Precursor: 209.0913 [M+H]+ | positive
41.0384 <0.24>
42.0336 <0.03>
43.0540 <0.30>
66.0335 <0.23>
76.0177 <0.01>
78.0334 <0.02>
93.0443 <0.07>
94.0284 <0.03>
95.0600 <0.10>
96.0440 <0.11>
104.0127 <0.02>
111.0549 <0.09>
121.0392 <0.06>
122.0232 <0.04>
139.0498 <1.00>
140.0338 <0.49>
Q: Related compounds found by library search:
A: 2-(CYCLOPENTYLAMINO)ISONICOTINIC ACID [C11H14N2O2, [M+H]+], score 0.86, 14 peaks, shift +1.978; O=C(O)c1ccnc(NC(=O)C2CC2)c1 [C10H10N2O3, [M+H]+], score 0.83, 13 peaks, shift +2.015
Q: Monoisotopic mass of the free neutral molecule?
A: 208.0848
Q: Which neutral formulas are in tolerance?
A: C5H13ClN6O (+0.4 ppm), C8H14F2N2S (-2.7 ppm), C10H12N2O3 (-3.7 ppm), C10H15ClF2 (+4.8 ppm)
Q: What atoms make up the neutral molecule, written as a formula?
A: C10H12N2O3
Q: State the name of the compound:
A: 2-isobutyramidoisonicotinic acid
Q: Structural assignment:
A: N(C(=O)C(C)C)c1cc(C(=O)O)ccn1
Q: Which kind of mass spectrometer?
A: Orbitrap ID-X
Q: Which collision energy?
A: NCE 60%
